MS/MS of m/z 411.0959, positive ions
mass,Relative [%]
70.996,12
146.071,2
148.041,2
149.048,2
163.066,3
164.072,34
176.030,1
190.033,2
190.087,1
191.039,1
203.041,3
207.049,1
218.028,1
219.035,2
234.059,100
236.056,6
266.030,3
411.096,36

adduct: [M+H]+
candidate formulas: C13H16ClN10O2P (+0.6 ppm), C19H23ClN2O2S2 (-0.8 ppm), C13H23F4N2O2PS2 (+2.8 ppm), C20H18N4O2S2 (+3.7 ppm); 245 CHNOPSFCl formulas within 10 ppm
formula: C20H18N4O2S2
fragments: 234.059 C12H12NO2S+
smiles: COc1ccc(-c2nc(CSc3ncn(-c4ccccc4)n3)cs2)cc1OC
instrument: Bruker timsTOF Pro 2
collision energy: stepped 20/40/60 eV
ccs: 197.6
